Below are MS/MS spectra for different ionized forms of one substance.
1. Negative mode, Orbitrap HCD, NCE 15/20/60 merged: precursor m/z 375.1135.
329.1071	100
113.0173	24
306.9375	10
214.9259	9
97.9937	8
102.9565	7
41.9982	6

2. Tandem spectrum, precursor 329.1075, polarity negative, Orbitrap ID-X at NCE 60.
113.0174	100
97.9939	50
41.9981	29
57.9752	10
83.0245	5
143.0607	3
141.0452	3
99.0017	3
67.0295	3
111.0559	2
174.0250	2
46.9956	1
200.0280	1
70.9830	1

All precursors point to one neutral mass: 330.1153 from 375.1135 as [M+HCOO]-; 330.1148 from 329.1075 as [M-H]-.
formula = C16H18N4O2S
fragments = from the [M-H]- precursor, 113.0174 C4H5N2S-, 97.9939 C3H2N2S-, 83.0245 C3H3N2O-, 41.9981 CNO-
smiles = C=CCNC(=O)CNC(=O)c1cccc(-n2ccnc2SC)c1
